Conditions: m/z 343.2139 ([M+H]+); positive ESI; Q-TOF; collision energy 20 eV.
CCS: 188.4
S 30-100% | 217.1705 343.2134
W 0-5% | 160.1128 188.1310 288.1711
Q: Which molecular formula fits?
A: C19H26N4O2
Q: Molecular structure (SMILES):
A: Cc1ccc(C)c(N2CCN(C(C)C(=O)Nc3cc(C)no3)CC2)c1
